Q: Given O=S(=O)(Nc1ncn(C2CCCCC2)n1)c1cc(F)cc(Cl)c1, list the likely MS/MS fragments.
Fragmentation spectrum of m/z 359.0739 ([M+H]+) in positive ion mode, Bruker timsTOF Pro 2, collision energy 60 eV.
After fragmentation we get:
MZ <- c(211.019, 184.008, 176.050, 171.013, 156.997, 136.044, 128.991, 84.044)
abundance <- c(0.12, 0.28, 0.19, 0.32, 0.17, 0.21, 0.80, 1.00)
assignment <- c(NA, NA, NA, NA, NA, NA, "C6H3ClF+", NA)
